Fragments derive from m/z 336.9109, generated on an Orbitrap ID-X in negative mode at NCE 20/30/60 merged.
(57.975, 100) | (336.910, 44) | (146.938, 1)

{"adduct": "[M-H]-", "neutral_mass": "337.9183", "formula": "C12H7BrN2OS2", "rdbe": "10", "smiles": "O=c1[nH]c(=S)[nH]c2scc(-c3ccc(Br)cc3)c12", "name": "5-(4-bromophenyl)-2-thioxo-2,3-dihydrothieno[2,3-d]pyrimidin-4(1H)-one"}
